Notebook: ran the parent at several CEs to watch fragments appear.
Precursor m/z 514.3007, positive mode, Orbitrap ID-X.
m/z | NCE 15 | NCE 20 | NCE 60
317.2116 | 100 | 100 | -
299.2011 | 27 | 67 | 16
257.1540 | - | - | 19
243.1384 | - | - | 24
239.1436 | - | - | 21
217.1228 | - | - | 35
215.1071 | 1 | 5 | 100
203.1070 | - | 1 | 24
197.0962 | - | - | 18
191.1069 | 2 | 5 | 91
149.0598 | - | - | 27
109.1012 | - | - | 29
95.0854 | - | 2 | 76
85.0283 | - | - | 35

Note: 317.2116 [C20H29O3+] is the top peak at low CE, replaced by 215.1071 [C14H15O2+] once the energy is high.
Which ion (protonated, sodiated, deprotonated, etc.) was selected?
[M+NH4]+
What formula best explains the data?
C26H40O9
Structural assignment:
CC(C)c1cc2c(c(O)c1OC1OC(CO)C(O)C(O)C1O)CC1(O)CCC(O)C(C)(C)C1CC2
